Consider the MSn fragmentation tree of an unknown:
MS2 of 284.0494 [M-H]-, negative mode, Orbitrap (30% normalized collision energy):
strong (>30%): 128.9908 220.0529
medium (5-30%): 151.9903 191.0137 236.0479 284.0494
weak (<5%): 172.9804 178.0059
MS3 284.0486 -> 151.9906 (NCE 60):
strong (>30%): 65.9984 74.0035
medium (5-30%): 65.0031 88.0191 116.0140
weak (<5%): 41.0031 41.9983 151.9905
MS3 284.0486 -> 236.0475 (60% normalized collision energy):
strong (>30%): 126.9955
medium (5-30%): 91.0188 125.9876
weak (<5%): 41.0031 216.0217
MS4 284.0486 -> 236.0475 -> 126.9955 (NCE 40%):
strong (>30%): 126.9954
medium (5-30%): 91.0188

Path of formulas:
C13H12ClFNO3- -(C6H9FO2)-> C7H3ClNO-
C13H12ClFNO3- -(CHFO)-> C12H11ClNO2-
1. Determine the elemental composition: C13H13ClFNO3
2. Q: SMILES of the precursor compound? O=C(NC1(C(=O)O)CCCC1)c1cc(Cl)ccc1F
